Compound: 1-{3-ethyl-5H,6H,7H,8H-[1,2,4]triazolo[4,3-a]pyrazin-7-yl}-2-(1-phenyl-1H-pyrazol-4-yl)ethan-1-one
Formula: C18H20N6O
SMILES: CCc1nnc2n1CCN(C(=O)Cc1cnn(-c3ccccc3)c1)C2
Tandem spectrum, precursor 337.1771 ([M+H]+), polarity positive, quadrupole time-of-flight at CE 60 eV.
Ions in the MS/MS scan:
157.077 ... 100% | 156.069 ... 19% | 155.061 ... 13% | 142.053 ... 23% | 140.050 ... 13% | 130.066 ... 62% | 128.050 ... 64% | 117.058 ... 26% | 110.072 ... 34% | 104.050 ... 24% | 103.055 ... 21% | 77.039 ... 31%
